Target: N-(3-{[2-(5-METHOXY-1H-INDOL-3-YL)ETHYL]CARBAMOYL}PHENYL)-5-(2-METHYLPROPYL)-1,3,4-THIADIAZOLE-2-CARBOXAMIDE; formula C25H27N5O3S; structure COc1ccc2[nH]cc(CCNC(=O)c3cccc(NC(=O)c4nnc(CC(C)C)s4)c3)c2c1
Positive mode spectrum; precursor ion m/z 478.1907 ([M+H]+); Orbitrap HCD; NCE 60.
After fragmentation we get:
mz,intensity,formula
174.091,100,C11H12NO+
146.023,94,C8H4NO2+
159.067,39,
143.073,11,C10H9N+
131.073,7,C9H9N+
304.084,5,
144.080,4,C10H10N+
136.039,3,
90.034,3,C6H4N+
142.065,2,
301.098,2,
